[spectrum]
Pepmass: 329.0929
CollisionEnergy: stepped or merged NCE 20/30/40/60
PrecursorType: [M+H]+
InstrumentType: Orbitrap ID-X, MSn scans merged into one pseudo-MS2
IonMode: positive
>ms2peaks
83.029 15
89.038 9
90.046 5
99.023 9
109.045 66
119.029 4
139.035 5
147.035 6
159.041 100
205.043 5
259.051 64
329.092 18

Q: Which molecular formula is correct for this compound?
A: C15H15F3N2OS
Q: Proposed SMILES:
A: CC(C)C(=O)Nc1ncc(Cc2cccc(C(F)(F)F)c2)s1
